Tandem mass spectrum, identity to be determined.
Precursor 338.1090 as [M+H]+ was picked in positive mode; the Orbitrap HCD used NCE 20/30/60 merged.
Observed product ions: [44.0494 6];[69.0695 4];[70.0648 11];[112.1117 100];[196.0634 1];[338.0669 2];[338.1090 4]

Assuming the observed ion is [M+H]+, M is 338.1090 - 1.0073 = 337.1017 Da.
Formula: C16H20ClN3OS, +0.5 ppm, RDBE 8 (one of 36 candidates at 5 ppm).
Main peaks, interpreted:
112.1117 C7H14N+, loss of C9H7ClN2OS
70.0648 C4H8N+, loss of C12H13ClN2OS
69.0695 C5H9+, loss of C11H12ClN3OS
44.0494 C2H6N+, loss of C14H15ClN2OS
Everything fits C1CN(Cc2nnc(SCc3ccc(Cl)cc3)o2)CCC1C, a C16H20ClN3OS molecule.
